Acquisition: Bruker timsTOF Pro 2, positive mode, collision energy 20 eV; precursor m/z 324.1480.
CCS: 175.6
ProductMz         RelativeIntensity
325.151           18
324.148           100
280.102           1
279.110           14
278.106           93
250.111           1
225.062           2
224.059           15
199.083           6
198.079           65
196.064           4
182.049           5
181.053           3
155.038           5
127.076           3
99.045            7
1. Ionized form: [M+H]+
2. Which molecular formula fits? C16H22ClN3O2
3. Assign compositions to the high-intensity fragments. 278.106 C14H17ClN3O+, 224.059 C10H11ClN3O+, 198.079 C9H13ClN3+
4. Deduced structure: C1CN(C(=O)C2CC(OCC)C2)CCN1c1ncccc1Cl
